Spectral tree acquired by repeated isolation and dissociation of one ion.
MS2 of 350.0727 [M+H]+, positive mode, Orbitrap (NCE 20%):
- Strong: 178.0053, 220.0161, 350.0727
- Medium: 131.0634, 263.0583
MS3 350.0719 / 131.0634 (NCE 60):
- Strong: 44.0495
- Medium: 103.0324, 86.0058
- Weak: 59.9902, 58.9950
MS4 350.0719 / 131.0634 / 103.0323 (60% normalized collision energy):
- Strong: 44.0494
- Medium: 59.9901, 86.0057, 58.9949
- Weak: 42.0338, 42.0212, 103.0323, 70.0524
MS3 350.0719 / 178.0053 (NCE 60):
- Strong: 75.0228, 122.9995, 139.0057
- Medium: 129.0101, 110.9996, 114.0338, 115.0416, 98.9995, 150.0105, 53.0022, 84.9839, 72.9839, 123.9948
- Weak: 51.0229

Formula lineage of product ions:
C16H17ClN3O2S+, minus C11H6ClNO2 gives C5H11N2S+, minus C2H4 gives C3H7N2S+
C16H17ClN3O2S+, minus C7H12N2OS gives C9H5ClNO+
- Formula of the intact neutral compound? C16H16ClN3O2S
- Give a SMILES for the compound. CCSC1=NCCN1C(=O)c1c(-c2ccccc2Cl)noc1C
